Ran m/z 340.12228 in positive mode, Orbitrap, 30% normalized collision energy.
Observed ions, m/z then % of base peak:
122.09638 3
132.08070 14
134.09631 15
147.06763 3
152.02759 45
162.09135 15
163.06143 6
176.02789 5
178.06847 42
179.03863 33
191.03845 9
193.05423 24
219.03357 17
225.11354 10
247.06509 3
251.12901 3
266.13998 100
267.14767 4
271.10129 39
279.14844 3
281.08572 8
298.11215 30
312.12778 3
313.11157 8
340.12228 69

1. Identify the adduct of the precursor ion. [M+H]+
2. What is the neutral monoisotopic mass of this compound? 339.1154
3. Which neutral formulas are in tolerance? C16H19ClFN3O2 (+0.1 ppm), C7H21ClF2N7O2P (-0.3 ppm), C17H17N5OS (-1.1 ppm), C18H18N3O2P (+4.0 ppm); 31 CHNOPSFCl formulas within 5 ppm
4. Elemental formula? C17H17N5OS
5. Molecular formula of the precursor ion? C17H18N5OS+
6. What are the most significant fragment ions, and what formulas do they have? 298.11215 C15H16N5S+; 219.03357 C9H7N4OS+; 193.05423 C8H9N4S+; 179.03863 C7H7N4S+; 178.06847 C10H12NS+
7. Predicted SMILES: Cc1ccc(C)c(NC(=O)CSc2ncnc3nc(C)ncc23)c1
